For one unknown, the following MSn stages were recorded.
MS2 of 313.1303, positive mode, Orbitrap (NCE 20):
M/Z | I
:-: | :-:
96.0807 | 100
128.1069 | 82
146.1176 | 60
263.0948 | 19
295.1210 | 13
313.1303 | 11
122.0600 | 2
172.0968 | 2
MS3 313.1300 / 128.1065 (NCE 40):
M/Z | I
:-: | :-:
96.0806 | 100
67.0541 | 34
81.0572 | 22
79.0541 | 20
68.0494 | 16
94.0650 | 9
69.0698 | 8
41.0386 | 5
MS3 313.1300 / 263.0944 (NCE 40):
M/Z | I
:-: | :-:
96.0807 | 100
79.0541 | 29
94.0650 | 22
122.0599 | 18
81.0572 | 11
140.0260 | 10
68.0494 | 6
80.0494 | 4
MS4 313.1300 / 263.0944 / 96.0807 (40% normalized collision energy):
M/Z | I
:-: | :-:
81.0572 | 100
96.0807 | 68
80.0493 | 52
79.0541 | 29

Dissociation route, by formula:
C15H22ClN2O3+, minus C8H8ClNO2 gives C7H14NO+
C15H22ClN2O3+, minus CH6O2 gives C14H16ClN2O+, minus C8H6ClNO gives C6H10N+
Q: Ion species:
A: [M+H]+
Q: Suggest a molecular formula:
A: C15H21ClN2O3
Q: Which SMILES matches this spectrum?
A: COCC1(O)CCN(C(=O)Nc2ccc(Cl)cc2C)CC1
